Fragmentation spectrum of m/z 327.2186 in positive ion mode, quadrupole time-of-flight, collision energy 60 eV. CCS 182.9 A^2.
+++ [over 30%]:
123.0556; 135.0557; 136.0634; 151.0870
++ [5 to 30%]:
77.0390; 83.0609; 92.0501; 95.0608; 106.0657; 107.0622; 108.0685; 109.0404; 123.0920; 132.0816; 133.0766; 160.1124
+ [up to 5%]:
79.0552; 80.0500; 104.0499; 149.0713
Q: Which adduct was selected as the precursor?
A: [M+H]+
Q: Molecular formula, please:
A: C19H26N4O
Q: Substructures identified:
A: amide, aniline nitrogen, benzene ring, piperidine, pyrazole
Q: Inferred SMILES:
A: Cc1n[nH]c(C(C)C)c1C(=O)NC1CCN(c2ccccc2)CC1
